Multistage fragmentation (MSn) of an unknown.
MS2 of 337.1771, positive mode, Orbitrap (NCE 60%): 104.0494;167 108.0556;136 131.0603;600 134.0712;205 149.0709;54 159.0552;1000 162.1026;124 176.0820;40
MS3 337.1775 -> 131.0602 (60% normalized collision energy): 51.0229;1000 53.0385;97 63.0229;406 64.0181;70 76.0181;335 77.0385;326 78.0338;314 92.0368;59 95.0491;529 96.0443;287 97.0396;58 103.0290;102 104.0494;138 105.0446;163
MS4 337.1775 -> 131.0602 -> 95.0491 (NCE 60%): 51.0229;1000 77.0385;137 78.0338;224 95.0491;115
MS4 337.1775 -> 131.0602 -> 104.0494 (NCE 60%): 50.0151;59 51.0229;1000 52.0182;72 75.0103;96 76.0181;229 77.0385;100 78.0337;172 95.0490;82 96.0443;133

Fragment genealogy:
C18H21N6O+ -(C10H14N4O)-> C8H7N2+ -(CHN)-> C7H6N+
adduct: [M+H]+
formula: C18H20N6O
smiles: Cc1cnc2cc(C(=O)NC3CCCN(c4ncccn4)C3)ccn12
